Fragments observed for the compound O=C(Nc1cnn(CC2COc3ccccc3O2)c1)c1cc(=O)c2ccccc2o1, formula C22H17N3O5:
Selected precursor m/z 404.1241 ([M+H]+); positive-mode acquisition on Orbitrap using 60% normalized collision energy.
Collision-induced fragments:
294.0875 49
278.0923 18
266.0923 20
256.0715 11
254.0558 23
250.0971 12
149.0591 25
147.0435 28
122.0707 15
121.0643 24
121.0279 100
119.0487 42
109.0279 32
107.0486 20
105.0442 15
103.0537 27
95.0487 20
93.0695 14
91.0538 91
89.0381 20
